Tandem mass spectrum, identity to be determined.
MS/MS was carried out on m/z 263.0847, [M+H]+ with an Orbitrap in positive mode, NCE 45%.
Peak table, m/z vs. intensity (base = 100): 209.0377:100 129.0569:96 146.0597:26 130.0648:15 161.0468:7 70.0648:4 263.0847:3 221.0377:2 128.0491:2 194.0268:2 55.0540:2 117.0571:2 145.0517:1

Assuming [M+H]+, what neutral mass results? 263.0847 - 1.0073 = 262.0774 Da.
There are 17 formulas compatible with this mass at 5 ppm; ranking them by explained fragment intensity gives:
C13H14N2O2S -0.7 ppm, 100%
C11H8F2N6 -1.6 ppm, 87%
C7H13F3N2O5 -0.9 ppm, 43%
C5H16ClFN6OS -1.8 ppm, 43%
C13H14N2O2S was retained as the molecular formula: -0.7 ppm, RDBE 8, best fragment agreement.
Which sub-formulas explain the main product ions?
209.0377 C9H9N2O2S+, loss of C4H6
130.0648 C9H8N+, loss of C4H7NO2S
129.0569 C9H7N+, loss of C4H8NO2S
70.0648 C4H8N+, loss of C9H7NO2S
Bond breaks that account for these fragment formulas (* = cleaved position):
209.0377 *NS(=O)(=O)c1ccc2ncccc2c1
130.0648 *c1ccc2ncccc2c1
129.0569 *c1ccc2ncccc2c1
70.0648 *NCC1CC1
The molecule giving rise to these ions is O=S(=O)(NCC1CC1)c1ccc2ncccc2c1 (C13H14N2O2S).
